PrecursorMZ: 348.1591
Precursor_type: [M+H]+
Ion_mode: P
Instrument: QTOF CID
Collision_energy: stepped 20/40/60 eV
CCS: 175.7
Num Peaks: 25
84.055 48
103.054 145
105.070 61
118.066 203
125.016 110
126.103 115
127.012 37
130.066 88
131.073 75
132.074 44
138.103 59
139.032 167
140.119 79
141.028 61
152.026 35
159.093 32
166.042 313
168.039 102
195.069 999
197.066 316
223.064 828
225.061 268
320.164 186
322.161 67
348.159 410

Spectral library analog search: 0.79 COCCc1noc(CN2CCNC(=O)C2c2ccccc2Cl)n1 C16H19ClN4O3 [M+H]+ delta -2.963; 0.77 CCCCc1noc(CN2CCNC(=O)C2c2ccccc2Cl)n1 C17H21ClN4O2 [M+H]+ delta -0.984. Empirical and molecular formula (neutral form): C17H22ClN5O. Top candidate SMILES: O=C1NCCN(Cc2nnc(C)n2CCC)C1c1ccccc1Cl. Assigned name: 3-(2-chlorophenyl)-4-[(5-methyl-4-propyl-4H-1,2,4-triazol-3-yl)methyl]piperazin-2-one.
